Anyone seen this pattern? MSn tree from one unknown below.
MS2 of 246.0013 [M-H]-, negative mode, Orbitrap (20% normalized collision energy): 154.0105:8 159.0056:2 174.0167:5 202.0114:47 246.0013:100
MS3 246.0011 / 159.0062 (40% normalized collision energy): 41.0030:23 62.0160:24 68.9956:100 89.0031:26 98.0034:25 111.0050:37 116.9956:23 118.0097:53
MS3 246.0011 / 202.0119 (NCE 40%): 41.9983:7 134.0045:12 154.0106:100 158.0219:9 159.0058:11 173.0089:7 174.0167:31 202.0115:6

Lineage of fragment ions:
C9H3F3NO4-, minus CO2 gives C8H3F3NO2-
Formula	C9H4F3NO4
Smiles	O=C(O)c1cc2c(C(F)(F)F)cc(=O)[nH]c2o1
